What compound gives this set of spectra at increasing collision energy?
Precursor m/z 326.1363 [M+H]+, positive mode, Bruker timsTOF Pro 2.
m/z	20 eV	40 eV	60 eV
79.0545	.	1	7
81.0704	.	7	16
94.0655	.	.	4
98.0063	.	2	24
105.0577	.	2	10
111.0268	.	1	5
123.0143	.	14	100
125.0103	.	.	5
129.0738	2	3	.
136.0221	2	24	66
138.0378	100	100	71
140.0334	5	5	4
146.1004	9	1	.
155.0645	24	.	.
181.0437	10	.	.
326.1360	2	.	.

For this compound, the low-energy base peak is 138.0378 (C7H8NS+) and the high-energy base peak is 123.0143 (C6H5NS+).
Note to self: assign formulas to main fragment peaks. 181.0437 C8H9N2OS+; 155.0645 C7H11N2S+; 138.0378 C7H8NS+; 136.0221 C7H6NS+; 123.0143 C6H5NS+; 98.0063 C4H4NS+; 81.0704 C6H9+
Which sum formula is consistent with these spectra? C15H23N3OS2
Structure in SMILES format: CSC1CCCCC1NC(=O)NC(c1nccs1)C1CC1
